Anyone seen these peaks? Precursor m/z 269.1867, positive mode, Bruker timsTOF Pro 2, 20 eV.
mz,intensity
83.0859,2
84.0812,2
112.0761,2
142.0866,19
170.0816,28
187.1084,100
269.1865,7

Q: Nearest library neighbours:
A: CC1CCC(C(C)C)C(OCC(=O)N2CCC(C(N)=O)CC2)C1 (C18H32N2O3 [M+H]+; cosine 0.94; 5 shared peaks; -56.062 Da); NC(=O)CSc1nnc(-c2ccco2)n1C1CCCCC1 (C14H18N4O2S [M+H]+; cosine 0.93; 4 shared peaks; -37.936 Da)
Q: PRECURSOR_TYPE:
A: [M+H]+
Q: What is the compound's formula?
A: C14H24N2O3
Q: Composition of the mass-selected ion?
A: C14H25N2O3+
Q: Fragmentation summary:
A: 187.1084 C8H15N2O3+, 170.0816 C8H12NO3+, 142.0866 C7H12NO2+
Q: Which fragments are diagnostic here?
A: 84.0812 = tetrahydropyridinium (piperidine type)
Q: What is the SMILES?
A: NC(=O)C1CCN(C(=O)COC2CCCCC2)CC1
